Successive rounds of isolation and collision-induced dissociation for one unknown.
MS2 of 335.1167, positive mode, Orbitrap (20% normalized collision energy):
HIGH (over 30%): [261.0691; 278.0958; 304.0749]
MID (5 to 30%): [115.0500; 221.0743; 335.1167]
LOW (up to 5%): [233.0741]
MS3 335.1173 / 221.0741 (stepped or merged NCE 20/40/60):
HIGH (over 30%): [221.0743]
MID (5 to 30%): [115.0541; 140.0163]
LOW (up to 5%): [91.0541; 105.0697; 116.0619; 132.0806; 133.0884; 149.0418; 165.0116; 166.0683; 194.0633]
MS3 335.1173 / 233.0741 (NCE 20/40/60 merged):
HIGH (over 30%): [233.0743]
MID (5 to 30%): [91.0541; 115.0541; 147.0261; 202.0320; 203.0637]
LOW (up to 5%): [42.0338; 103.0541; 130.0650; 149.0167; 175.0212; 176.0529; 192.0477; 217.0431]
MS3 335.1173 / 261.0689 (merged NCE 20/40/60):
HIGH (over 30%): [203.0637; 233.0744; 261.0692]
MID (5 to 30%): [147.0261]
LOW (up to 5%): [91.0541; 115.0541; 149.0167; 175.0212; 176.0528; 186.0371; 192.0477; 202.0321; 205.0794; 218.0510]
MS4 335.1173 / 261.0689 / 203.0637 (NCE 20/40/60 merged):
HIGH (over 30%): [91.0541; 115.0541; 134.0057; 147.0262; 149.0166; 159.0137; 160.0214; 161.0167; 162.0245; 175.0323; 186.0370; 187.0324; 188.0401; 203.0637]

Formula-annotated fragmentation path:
C15H19N4O3S+, minus C4H6N2O2 gives C11H13N2OS+
C15H19N4O3S+, minus C3H6N2O2 gives C12H13N2OS+
C15H19N4O3S+, minus C2H6N2O gives C13H13N2O2S+, minus C2H2O2 gives C11H11N2S+
- Ion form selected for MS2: [M+H]+
- Which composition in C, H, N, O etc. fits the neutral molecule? C15H18N4O3S
- Which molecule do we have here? N-methyl-N'-[(4-oxo-6,7,8,9-tetrahydro-4H-cyclohepta[4,5]thieno[2,3-d]pyrimidin-3(5H)-yl)acetyl]urea
- Assigned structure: CNC(=O)NC(=O)Cn1cnc2sc3c(c2c1=O)CCCCC3
